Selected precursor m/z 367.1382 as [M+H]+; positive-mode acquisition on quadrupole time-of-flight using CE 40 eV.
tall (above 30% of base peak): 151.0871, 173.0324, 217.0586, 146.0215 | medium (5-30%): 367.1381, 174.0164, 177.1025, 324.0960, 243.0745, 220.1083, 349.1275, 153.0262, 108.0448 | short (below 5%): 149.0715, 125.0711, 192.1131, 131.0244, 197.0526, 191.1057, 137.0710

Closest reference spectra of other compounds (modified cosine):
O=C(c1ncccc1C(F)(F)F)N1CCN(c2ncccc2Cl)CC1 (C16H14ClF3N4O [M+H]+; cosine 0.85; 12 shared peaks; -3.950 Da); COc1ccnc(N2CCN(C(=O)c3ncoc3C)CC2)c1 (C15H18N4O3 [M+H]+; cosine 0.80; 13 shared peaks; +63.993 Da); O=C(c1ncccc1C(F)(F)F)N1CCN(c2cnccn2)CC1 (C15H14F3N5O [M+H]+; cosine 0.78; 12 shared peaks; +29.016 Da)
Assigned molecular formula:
C17H17F3N4O2
Connectivity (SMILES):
C(=O)(c1ncccc1C(F)(F)F)N1CCN(c2cc(OC)ccn2)CC1
